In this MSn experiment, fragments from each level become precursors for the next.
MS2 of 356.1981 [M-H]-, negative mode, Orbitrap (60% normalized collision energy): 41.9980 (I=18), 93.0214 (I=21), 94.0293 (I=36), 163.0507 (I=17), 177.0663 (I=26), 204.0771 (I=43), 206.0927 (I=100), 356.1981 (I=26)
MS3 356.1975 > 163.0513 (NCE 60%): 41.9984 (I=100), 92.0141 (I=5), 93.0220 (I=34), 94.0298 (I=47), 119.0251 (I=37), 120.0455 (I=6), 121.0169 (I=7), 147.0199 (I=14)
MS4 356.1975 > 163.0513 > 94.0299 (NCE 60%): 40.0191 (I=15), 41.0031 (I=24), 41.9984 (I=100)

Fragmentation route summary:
C20H26N3O3- -(C12H19NO)-> C8H7N2O2- -(C3H3NO)-> C5H4NO-
{"formula": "C20H27N3O3", "smiles": "O=C(c1ccc(=O)[nH]c1)N1CCN(C(=O)C2CC2C2CCCCC2)CC1"}
